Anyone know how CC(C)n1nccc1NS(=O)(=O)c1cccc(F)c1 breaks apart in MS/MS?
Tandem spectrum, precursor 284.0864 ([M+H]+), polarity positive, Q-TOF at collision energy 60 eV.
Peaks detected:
# DOMINANT
83.048, 95.030 [C6H4F+], 149.051
# INTERMEDIATE
75.023 [C6H3+], 82.040 [C3H4N3+], 115.002 [C5H4FS+], 121.033, 122.040, 146.041
# MINOR
74.015, 101.040, 142.998 [C6H4FOS+]
